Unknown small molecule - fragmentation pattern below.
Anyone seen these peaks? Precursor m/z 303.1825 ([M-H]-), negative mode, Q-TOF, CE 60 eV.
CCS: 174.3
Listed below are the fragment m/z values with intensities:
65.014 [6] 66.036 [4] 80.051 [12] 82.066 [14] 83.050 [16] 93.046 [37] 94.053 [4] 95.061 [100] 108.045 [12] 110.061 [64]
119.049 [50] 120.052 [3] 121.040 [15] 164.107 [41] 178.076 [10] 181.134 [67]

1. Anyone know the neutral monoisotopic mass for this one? 304.1899
2. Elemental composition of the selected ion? C16H23N4O2-
3. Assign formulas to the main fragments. 181.134 C10H17N2O-; 110.061 C6H8NO-; 95.061 C5H7N2-
4. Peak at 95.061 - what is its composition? C5H7N2-
5. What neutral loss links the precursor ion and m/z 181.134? C6H6N2O
6. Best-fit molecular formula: C16H24N4O2
7. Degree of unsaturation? 7
8. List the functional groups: amide; pyrazole
9. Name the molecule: N-(cyclopropylmethyl)-1-[2-(5-methyl-1H-pyrazol-3-yl)acetamido]cyclopentane-1-carboxamide
10. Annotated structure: C(C(=O)NC1(C(=O)NCC2CC2)CCCC1)c1cc(C)[nH]n1
